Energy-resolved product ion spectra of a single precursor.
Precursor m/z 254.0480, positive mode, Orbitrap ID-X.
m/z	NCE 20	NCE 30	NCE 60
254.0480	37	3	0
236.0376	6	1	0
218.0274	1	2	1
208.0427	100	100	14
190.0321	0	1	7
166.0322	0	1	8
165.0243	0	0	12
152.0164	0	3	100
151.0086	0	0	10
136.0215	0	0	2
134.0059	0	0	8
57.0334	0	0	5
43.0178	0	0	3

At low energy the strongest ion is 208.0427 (C10H10NO2S+), but at high energy 152.0164 (C7H6NOS+) outgrows it.
Adduct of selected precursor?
[M+H]+
Fragmentation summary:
208.0427 C10H10NO2S+, 165.0243 C8H7NOS+, 152.0164 C7H6NOS+, 151.0086 C7H5NOS+
Composition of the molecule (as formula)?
C11H11NO4S
Please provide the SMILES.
CC(O)(Cn1ccc2sccc2c1=O)C(=O)O
